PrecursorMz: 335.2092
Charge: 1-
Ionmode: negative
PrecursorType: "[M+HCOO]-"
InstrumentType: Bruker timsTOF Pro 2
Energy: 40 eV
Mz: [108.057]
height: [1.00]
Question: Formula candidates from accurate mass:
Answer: C16H26N4O (+1.2 ppm), C13H27FN4O2 (-2.8 ppm), C14H31N2O2P (-4.5 ppm), C9H23FN10 (+6.5 ppm); 7 CHNOPSFCl formulas within 10 ppm
Question: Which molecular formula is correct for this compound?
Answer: C16H26N4O
Question: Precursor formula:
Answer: C17H27N4O3-
Question: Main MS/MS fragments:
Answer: 108.057 C5H6N3-
Question: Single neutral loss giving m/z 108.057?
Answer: C12H21NO3
Question: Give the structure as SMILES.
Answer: CCC1CCC(C(=O)NCCn2cnnc2C2CC2)CC1
Question: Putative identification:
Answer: (1s,4r)-N-[2-(3-cyclopropyl-4H-1,2,4-triazol-4-yl)ethyl]-4-ethylcyclohexane-1-carboxamide
